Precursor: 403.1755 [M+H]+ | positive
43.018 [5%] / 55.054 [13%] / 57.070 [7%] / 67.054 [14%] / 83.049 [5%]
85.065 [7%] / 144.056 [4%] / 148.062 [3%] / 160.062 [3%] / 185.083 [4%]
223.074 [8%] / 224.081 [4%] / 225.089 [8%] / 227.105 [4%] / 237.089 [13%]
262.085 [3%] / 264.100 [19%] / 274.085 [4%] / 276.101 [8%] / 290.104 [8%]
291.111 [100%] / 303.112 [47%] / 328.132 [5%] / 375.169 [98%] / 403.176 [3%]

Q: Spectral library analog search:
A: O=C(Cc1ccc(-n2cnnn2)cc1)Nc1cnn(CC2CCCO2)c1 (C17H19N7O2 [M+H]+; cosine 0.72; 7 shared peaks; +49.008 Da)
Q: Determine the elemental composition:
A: C19H18N10O
Q: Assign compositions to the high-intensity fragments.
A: 67.054 C5H7+; 57.070 C4H9+; 55.054 C4H7+
Q: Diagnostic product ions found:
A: 57.070 = butyl cation
Q: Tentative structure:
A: c1nn(C2CCOCC2)cc1Nc1ncc2nnn(-c3ccc4cn[nH]c4c3)c2n1
Q: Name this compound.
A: GCN2-IN-1
Q: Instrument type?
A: Orbitrap ID-X
Q: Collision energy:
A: NCE 30%
